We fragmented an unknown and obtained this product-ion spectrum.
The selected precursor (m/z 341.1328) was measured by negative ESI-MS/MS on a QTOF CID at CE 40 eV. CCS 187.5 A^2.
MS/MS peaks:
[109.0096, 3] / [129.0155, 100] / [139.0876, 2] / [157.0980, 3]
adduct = [M-H]-
fragments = 129.0155 C6H3F2O-
formula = C16H20F2N2O4
groups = carboxylic acid; amide; tertiary amine; benzene ring; piperazine; aryl fluoride
smiles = CC(Oc1cccc(F)c1F)C(=O)N1CCN(C(C)C(=O)O)CC1
name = 2-{4-[2-(2,3-difluorophenoxy)propanoyl]piperazin-1-yl}propanoic acid
